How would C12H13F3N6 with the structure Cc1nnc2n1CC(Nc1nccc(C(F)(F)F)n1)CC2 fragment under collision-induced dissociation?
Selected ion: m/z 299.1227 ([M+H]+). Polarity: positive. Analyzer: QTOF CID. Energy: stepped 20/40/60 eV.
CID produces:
strong (>30%): 136.0876 [C7H10N3+] 299.1236 [C12H14F3N6+]
medium (5-30%): 147.0173 [C5H2F3N2+] 176.0439 [C6H5F3N3+] 202.0595 [C8H7F3N3+]
weak (<5%): 78.0348 95.0609 [C5H7N2+] 102.0157 110.0720 [C5H8N3+] 129.0263 [C5H3F2N2+] 134.0720 [C7H8N3+] 144.0375 [C5H4F2N3+] 156.0377 [C6H4F2N3+] 164.0437 [C5H5F3N3+] 182.0533 [C8H6F2N3+] 216.0754 [C9H9F3N3+]
